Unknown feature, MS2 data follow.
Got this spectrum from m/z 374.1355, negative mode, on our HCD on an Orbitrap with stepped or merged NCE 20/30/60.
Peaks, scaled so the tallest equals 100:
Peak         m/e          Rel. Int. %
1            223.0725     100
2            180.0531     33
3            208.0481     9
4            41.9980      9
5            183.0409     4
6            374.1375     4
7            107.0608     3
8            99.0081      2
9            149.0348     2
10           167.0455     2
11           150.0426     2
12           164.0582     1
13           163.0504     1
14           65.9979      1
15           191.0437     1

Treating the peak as [M-H]- leaves a neutral of 374.1355 + 1.0073 = 375.1428 Da.
Candidate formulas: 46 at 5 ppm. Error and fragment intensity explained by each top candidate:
C18H21N3O6 -0.7 ppm, 100%
C13H22ClN7O4 +1.6 ppm, 100%
C12H22N7O5P +2.1 ppm, 100%
C11H21N9O4S -2.5 ppm, 100%
Rather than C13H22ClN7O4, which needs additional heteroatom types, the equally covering C18H21N3O6 is selected (-0.7 ppm, RDBE 10).
Product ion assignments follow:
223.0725 C10H11N2O4-, loss of C8H9NO2
208.0481 C9H8N2O4-, loss of C9H12NO2
183.0409 C7H7N2O4-, loss of C11H13NO2
41.9980 CNO-, loss of C17H20N2O5; cyanate
Explained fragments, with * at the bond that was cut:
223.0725 *C(C)(C)c1nc(C(=O)OC)c(O)c(=O)n1C
183.0409 *c1nc(C(=O)OC)c(O)c(=O)n1C
Formula C18H21N3O6 - structure COC(=O)c1nc(C(C)(C)NC(=O)OCc2ccccc2)n(C)c(=O)c1O.
